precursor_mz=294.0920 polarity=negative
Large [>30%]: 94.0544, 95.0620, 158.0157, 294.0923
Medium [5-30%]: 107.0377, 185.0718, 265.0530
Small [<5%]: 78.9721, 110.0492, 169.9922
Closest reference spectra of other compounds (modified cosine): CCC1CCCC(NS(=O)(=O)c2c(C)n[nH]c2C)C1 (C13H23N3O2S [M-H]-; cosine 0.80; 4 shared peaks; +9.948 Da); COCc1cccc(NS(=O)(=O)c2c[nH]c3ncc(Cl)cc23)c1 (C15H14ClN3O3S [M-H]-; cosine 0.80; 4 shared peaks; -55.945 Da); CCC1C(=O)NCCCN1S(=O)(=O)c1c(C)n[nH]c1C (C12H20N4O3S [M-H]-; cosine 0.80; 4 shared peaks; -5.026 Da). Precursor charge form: [M-H]-. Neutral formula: C13H17N3O3S. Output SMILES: N(c1ccccc1OCC)S(=O)(=O)c1c(C)n[nH]c1C. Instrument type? Bruker timsTOF Pro 2. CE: stepped 20/40/60 eV. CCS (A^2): 164.5.
